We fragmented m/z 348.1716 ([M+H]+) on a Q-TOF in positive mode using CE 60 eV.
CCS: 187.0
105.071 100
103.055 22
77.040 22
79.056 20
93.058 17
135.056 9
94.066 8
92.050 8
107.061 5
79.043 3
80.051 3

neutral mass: 347.1634
candidate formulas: C21H21N3O2 (+2.7 ppm), C12H28Cl2FN5O (-3.4 ppm), C16H27FNO4P (-5.3 ppm), C19H20F3N3 (+9.8 ppm); 51 CHNOPSFCl formulas within 10 ppm
formula: C21H21N3O2
fragments: 105.071 C8H9+; 103.055 C8H7+; 93.058 C6H7N+; 79.056 C6H7+; 77.040 C6H5+
smiles: Cc1ccccc1CN(Cc1cccnc1)C(=O)c1cc(C2CC2)on1
